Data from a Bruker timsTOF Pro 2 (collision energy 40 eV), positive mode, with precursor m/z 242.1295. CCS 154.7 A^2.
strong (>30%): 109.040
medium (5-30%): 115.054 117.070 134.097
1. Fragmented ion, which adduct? [M+H]+
2. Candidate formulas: C14H15N3O (+3.0 ppm), C6H19N5O3S (+5.7 ppm), C9H15F4N3 (+8.3 ppm), C10H21ClFNO2 (-9.4 ppm); 11 CHNOPSFCl formulas within 10 ppm
3. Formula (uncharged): C14H15N3O
4. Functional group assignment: amide, benzene ring, pyrazole
5. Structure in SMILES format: Cc1cc(C(=O)NC2CC2c2ccccc2)[nH]n1
